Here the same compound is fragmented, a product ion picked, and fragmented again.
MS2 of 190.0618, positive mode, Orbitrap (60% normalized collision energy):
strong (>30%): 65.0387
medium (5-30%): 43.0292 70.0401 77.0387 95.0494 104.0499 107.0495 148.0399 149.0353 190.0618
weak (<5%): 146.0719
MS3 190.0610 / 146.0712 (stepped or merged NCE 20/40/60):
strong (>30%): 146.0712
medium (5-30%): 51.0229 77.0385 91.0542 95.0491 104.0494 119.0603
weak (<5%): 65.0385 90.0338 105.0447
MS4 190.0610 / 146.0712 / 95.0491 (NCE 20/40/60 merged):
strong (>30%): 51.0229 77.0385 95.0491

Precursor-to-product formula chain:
C9H8N3O2+, minus CO2 gives C8H8N3+
Which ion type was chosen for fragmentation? [M+H]+. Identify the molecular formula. C9H7N3O2. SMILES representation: O=C(O)c1ccc(-n2cnnc2)cc1.
